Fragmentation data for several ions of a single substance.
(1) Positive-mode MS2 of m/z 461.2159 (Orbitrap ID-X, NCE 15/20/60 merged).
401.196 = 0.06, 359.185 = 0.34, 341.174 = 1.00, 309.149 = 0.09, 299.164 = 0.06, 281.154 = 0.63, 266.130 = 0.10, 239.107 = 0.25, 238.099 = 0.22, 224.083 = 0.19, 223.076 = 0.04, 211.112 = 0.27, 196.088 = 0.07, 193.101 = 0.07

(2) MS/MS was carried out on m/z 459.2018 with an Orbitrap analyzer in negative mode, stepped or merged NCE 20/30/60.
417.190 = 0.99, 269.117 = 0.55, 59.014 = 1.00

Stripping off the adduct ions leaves 460.2086 from 461.2159 as [M+H]+; 460.2091 from 459.2018 as [M-H]-.
formula: C25H32O8
fragments: from the [M+H]+ precursor, 359.185 C21H27O5+; 341.174 C21H25O4+; 281.154 C19H21O2+; 239.107 C16H15O2+; 211.112 C15H15O+
smiles: COC(=O)C1(C)CCC(OC(C)=O)C2(C)c3c(O)cc(C(C)C)cc3C(=O)C(OC(C)=O)C12
